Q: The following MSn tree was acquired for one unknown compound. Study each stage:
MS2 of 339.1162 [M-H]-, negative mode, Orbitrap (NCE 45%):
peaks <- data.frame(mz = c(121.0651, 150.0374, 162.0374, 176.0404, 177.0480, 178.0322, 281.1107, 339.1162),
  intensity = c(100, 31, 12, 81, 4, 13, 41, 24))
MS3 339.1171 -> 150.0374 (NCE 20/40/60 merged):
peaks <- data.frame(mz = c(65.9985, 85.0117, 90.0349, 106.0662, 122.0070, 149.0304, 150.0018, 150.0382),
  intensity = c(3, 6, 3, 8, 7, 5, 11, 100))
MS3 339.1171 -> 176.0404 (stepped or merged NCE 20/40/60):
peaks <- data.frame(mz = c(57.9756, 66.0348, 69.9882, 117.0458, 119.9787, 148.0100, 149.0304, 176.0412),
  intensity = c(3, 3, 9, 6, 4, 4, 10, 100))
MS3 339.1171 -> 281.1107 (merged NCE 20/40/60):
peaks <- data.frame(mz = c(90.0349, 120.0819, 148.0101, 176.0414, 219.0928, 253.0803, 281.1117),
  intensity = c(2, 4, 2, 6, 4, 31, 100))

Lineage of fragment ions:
C19H19N2O2S- -(C11H11NO2)-> C8H8NS-
C19H19N2O2S- -(C10H11O2)-> C9H8N2S-
C19H19N2O2S- -(C2H2O2)-> C17H17N2S-
FORMULA: C19H20N2O2S
SMILES: Cc1cc(C)cc(OCC(=O)Nc2sc3c(c2C#N)CCCC3)c1
